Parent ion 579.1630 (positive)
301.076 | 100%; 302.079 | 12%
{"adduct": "[2M+Na]+", "formula": "C14H12F2N2O2", "instrument": "Bruker timsTOF Pro 2", "collision_energy": "20 eV", "ccs": "226.5"}
